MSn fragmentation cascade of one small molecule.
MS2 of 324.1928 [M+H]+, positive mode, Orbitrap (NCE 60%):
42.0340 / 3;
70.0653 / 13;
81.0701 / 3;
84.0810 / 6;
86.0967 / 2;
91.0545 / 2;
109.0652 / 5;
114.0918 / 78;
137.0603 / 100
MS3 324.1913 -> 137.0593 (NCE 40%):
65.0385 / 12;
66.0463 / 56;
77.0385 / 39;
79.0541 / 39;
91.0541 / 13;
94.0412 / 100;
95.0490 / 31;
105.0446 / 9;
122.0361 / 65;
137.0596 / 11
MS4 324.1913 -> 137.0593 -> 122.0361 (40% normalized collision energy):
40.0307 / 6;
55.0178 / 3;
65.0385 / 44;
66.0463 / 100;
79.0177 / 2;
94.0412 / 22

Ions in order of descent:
C16H26N3O4+ -(C8H17N3O2)-> C8H9O2+ -(CH3)-> C7H6O2+
formula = C16H25N3O4
smiles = COc1cccc(CNCCN2CCOCC2)c1OCC(N)=O
name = 2-[2-methoxy-6-({[2-(morpholin-4-yl)ethyl]amino}methyl)phenoxy]acetamide
